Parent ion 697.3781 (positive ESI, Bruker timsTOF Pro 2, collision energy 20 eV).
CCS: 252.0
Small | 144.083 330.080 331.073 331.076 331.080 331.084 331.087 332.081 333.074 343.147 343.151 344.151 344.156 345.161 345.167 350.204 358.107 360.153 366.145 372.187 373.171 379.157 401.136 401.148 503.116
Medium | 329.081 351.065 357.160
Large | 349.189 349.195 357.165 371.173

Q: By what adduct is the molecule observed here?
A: [2M+H]+
Q: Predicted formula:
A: C19H25FN2O3
Q: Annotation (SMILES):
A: CC1(C(=O)N2CCCC(OCc3ccccc3F)C2)CCC(=O)NC1
